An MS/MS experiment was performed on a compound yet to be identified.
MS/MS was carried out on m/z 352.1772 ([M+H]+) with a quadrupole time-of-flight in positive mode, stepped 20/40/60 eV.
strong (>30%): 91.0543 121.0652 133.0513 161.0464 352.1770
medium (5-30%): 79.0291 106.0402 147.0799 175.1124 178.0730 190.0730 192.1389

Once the [M+H]+ adduct is accounted for, M = 352.1772 - 1.0073 = 351.1699 Da.
My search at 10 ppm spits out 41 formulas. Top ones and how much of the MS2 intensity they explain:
C19H21N5O2 +1.1 ppm, 100%
C14H22ClN9 +3.6 ppm, 100%
C17H20F3N5 +8.1 ppm, 100%
C14H19F2N9 -9.2 ppm, 100%
The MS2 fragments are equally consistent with C19H21N5O2 and with C14H22ClN9; C19H21N5O2 is the formula (+1.1 ppm, RDBE 12).
Here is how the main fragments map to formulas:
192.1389 C12H18NO+, loss of C7H4N4O
190.0730 C8H8N5O+, loss of C11H14O
175.1124 C12H15O+, loss of C7H7N5O
161.0464 C7H5N4O+, loss of C12H17NO
133.0513 C6H5N4+, loss of C13H17NO2
121.0652 C8H9O+, loss of C11H13N5O
91.0543 C7H7+, loss of C12H15N5O2; benzyl/tropylium
Here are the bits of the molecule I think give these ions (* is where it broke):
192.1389 *N1CCCC1Cc1ccccc1OC
190.0730 *CN(*)C(=O)Cc1nc2ncccn2n1
175.1124 *CCCC(*)Cc1ccccc1OC
161.0464 *C(=O)Cc1nc2ncccn2n1
The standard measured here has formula C19H21N5O2 and structure COc1ccccc1CC1CCCN1C(=O)Cc1nc2ncccn2n1.
